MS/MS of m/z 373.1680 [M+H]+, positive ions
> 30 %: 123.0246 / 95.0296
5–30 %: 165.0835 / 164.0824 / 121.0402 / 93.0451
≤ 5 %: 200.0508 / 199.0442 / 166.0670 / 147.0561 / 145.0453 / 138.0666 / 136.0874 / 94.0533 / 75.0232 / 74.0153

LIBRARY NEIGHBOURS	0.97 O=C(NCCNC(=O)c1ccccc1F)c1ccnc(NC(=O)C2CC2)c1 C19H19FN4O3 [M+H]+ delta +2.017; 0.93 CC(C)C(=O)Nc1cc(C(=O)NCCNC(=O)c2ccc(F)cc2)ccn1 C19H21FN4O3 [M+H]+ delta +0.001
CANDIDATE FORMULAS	C19H21FN4O3 (+2.6 ppm), C20H30Cl2O2 (-4.2 ppm), C16H25ClF4N2O (+4.2 ppm), C19H26F2O3S (+9.8 ppm); 81 CHNOPSFCl formulas within 10 ppm
FORMULA	C19H21FN4O3
PRECURSOR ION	C19H22FN4O3+
FRAGMENTS	164.0824 C8H10N3O+, 123.0246 C7H4FO+, 121.0402 C6H5N2O+, 95.0296 C6H4F+, 93.0451 C5H5N2+
RDBE	11
SMILES	CC(C)C(=O)Nc1cc(C(=O)NCCNC(=O)c2ccccc2F)ccn1
INSTRUMENT	Bruker timsTOF Pro 2
COLLISION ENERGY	60 eV
CCS	194.5
